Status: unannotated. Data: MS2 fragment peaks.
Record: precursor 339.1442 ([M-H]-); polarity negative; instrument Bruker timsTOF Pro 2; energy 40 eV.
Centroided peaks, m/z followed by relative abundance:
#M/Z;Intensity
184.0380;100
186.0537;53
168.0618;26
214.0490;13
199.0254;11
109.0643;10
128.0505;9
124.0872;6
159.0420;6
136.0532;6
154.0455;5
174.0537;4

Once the [M-H]- adduct is accounted for, M = 339.1442 + 1.0073 = 340.1515 Da.
Taking C16H19F3N4O from the 53 candidates at 10 ppm (+1.1 ppm error, RDBE 8).
MS2 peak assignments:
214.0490 C10H7F3NO-, loss of C6H11N3
186.0537 C9H7F3N-, loss of C7H11N3O
184.0380 C9H5F3N-, loss of C7H13N3O
168.0618 C9H8F2N-, loss of C7H10FN3O
128.0505 C9H6N-, loss of C7H12F3N3O
Taken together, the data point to 2-{[2-methyl-5-(trifluoromethyl)phenyl]amino}-N-(1,3,5-trimethyl-1H-pyrazol-4-yl)acetamide (C16H19F3N4O; Cc1ccc(C(F)(F)F)cc1NCC(=O)Nc1c(C)nn(C)c1C).
